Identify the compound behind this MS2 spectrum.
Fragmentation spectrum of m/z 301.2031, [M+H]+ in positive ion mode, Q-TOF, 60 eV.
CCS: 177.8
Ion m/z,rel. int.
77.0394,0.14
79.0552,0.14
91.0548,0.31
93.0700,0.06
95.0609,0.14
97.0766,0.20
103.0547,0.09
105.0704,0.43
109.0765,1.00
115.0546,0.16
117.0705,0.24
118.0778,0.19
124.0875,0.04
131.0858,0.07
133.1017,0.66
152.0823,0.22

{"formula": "C17H24N4O", "smiles": "c1c(C)cc(C)c(CNC(=O)NCc2cc(C)nn2C)c1C"}
